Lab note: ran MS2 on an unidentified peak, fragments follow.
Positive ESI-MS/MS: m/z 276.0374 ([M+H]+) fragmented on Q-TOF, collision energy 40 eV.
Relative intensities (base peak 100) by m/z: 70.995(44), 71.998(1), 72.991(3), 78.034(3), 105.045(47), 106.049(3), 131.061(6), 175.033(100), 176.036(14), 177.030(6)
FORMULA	C11H9N5S2
SMILES	c1ccc(-c2nc(CNc3nncs3)cs2)nc1
